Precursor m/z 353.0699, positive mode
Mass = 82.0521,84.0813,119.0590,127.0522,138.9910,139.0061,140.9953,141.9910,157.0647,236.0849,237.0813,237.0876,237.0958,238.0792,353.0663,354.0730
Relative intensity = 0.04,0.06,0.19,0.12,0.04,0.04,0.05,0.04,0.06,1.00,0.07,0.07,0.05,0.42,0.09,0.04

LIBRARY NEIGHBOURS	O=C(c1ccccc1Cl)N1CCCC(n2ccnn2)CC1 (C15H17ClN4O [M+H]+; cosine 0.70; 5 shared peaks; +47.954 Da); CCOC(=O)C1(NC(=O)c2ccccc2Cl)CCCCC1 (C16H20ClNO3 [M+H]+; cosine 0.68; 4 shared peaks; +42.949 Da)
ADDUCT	[M+Na]+
CANDIDATE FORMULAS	C14H19ClN2O3S (+0.6 ppm), C13H11FN8S (-1.4 ppm), C9H13F3N4O6 (+5.9 ppm); 83 CHNOPSFCl formulas within 10 ppm
FORMULA	C14H19ClN2O3S
FRAGMENTS	236.0849 C13H15ClNO+; 157.0647 C11H9O+; 84.0813 C5H10N+
DIAGNOSTIC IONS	84.0813 = tetrahydropyridinium (piperidine type)
SMILES	CS(=O)(=O)NCC1CCCCN1C(=O)c1ccccc1Cl
NAME	N-{[1-(2-chlorobenzoyl)piperidin-2-yl]methyl}methanesulfonamide
INSTRUMENT	Bruker timsTOF Pro 2
COLLISION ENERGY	40 eV
CCS	174.5
